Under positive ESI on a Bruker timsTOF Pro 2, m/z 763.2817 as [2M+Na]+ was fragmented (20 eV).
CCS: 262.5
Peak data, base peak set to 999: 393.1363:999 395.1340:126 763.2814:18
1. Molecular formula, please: C18H24ClFN2O3
2. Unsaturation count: 7
